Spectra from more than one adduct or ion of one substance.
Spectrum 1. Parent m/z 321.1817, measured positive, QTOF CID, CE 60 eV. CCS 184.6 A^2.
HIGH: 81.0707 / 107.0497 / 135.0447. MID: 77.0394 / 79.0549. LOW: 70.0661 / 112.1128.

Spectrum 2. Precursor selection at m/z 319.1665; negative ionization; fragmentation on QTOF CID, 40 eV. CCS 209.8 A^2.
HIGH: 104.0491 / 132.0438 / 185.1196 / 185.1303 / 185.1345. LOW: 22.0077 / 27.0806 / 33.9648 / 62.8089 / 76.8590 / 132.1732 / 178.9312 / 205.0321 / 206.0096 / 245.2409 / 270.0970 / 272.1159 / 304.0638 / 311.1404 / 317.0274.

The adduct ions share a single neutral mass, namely 320.1744 from 321.1817 as [M+H]+; 320.1738 from 319.1665 as [M-H]-.
1. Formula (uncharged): C17H24N2O4
2. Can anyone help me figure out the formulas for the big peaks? from the [M+H]+ precursor, 135.0447 C8H7O2+; 107.0497 C7H7O+; 81.0707 C6H9+; 79.0549 C6H7+; 77.0394 C6H5+
3. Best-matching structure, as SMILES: c1(CNC(=O)N(C)C2CCC(OC)CC2)ccc(C(=O)O)cc1
